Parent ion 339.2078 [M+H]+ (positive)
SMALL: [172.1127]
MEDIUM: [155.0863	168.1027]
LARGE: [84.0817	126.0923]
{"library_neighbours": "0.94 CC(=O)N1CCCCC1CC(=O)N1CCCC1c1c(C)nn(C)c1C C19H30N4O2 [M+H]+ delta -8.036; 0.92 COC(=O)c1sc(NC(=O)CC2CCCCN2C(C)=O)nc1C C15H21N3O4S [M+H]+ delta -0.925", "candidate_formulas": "C21H26N2O2 (+3.2 ppm), C13H31ClN6S (-4.2 ppm), C16H26F4N2O (+7.1 ppm); 28 CHNOPSFCl formulas within 10 ppm", "formula": "C21H26N2O2", "fragments": "168.1027 C9H14NO2+; 155.0863 C12H11+; 126.0923 C7H12NO+; 84.0817 C5H10N+", "smiles": "CC(=O)N1CCCCC1CC(=O)NCCc1cccc2ccccc12", "instrument": "Bruker timsTOF Pro 2", "collision_energy": "40 eV", "ccs": "176.1"}
